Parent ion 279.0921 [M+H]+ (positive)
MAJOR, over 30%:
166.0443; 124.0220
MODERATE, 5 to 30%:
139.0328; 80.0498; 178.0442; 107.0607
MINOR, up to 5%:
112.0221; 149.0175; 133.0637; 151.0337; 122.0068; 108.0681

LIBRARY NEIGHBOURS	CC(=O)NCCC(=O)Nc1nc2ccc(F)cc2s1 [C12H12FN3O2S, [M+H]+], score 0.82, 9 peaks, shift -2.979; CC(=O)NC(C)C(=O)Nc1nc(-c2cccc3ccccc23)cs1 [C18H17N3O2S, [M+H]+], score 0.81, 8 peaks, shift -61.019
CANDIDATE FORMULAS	C8H17ClF2N2O4 (+1.2 ppm), C17H11FN2O (-2.6 ppm), C12H14N4O2S (+3.9 ppm), C15H16FO2P (-8.5 ppm), C11H18O6S (+8.7 ppm); 37 CHNOPSFCl formulas within 10 ppm
FORMULA	C12H14N4O2S
FRAGMENTS	178.0442 C8H8N3S+, 166.0443 C7H8N3S+, 149.0175 C7H5N2S+
GROUPS	amide, thiazole
SMILES	CCC(=O)NCC(=O)Nc1nc(-c2ccc[nH]2)cs1
INSTRUMENT	Bruker timsTOF Pro 2
COLLISION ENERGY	40 eV
CCS	163.4
